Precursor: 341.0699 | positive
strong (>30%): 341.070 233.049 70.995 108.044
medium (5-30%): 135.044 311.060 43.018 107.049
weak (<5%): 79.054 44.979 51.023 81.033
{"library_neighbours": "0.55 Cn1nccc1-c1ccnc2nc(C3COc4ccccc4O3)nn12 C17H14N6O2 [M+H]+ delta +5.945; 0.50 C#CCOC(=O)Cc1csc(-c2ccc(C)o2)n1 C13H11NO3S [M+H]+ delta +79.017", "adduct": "[M+H]+", "formula": "C16H12N4O3S", "fragments": "311.060 C15H11N4O2S+; 233.049 C10H9N4OS+; 135.044 C8H7O2+; 107.049 C7H7O+; 43.018 C2H3O+", "rdbe": "13", "smiles": "Cc1occc1-c1nnc2sc(C3COc4ccccc4O3)nn12", "instrument": "Orbitrap ID-X, MSn scans merged into one pseudo-MS2", "collision_energy": "NCE 20/40/45/60 merged"}
